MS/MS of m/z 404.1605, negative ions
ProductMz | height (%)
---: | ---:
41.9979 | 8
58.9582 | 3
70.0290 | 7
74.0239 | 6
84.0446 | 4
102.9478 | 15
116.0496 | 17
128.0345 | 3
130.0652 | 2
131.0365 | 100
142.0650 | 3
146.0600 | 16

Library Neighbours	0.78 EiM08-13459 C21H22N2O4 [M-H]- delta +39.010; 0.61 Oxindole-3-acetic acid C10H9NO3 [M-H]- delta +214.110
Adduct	[M-H]-
Neutral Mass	405.1689
Formula	C23H23N3O4
Fragments	146.0600 C9H8NO-, 131.0365 C8H5NO-, 116.0496 C8H6N-, 70.0290 C3H4NO-, 41.9979 CNO-
Groups	carboxylic acid; amide; methoxy; benzene ring; indole
Smiles	COc1ccc2c(ccn2CCC(=O)NC(Cc2c[nH]c3ccccc23)C(=O)O)c1
Instrument	Orbitrap ID-X
Collision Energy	60% (normalized)
